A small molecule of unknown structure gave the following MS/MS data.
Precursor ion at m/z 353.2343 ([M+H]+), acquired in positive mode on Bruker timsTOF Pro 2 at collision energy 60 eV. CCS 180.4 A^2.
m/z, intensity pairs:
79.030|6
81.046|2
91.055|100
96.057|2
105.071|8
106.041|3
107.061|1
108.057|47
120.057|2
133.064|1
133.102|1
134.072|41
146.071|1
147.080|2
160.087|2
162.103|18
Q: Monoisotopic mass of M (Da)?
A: 352.2263
Q: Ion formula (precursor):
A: C21H29N4O+
Q: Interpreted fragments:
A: 134.072 C7H8N3+, 108.057 C5H6N3+, 91.055 C7H7+
Q: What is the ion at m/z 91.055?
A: C7H7+
Q: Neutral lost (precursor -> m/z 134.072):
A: C14H21NO
Q: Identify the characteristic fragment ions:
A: 91.055 = benzyl/tropylium
Q: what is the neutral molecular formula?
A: C21H28N4O
Q: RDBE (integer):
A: 10
Q: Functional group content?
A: amide; aniline nitrogen; benzene ring; piperidine; pyrimidine
Q: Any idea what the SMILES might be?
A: N1(c2ncccn2)CCC(NC(=O)CC(c2ccccc2)C(C)C)CC1
